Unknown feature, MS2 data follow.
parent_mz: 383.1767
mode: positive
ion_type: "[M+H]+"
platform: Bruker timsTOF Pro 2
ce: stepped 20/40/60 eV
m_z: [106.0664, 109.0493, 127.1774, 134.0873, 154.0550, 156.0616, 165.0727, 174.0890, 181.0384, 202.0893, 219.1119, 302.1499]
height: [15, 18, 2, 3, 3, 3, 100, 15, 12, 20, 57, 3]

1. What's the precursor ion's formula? C22H24FN2O3+
2. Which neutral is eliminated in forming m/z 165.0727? C12H14N2O2
3. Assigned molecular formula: C22H23FN2O3
4. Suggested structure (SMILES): O=C(Cc1ccc(NC(=O)C2CC2)cc1)NC1CCCOc2cc(F)ccc21
